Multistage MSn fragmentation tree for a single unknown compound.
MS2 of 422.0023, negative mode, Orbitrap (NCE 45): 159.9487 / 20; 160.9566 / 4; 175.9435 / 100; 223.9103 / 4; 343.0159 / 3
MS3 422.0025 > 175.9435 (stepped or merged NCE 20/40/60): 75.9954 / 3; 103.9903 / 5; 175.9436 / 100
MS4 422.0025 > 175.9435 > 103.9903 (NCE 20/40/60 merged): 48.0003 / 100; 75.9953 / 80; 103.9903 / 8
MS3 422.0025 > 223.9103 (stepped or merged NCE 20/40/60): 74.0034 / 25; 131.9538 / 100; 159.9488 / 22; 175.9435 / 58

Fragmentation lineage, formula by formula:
C19H14Cl2NO4S- -(C13H12NO)-> C6H2Cl2O3S-
1. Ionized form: [M-H]-
2. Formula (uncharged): C19H15Cl2NO4S
3. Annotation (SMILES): COc1ccc(-c2ccccc2)cc1NS(=O)(=O)c1cc(Cl)cc(Cl)c1O
